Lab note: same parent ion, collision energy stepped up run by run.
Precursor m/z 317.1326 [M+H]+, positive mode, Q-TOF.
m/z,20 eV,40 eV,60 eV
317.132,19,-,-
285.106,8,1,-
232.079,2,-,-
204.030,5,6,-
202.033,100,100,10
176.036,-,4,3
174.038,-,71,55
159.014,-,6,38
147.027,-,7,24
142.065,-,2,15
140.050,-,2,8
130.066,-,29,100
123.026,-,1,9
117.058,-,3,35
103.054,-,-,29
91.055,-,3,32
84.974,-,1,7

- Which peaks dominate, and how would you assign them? 202.033 C11H8NOS+, 174.038 C10H8NS+, 159.014 C9H5NS+, 91.055 C7H7+
- Which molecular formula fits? C17H20N2O2S
- Inferred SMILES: COCCN(C(=O)c1csc(-c2ccc(C)cc2)n1)C1CC1
